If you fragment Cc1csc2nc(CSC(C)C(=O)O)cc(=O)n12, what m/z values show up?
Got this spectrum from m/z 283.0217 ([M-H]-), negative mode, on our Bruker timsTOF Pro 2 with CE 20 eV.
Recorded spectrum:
strong (>30%): 179.0281
medium (5-30%): 137.0178
weak (<5%): 137.0133
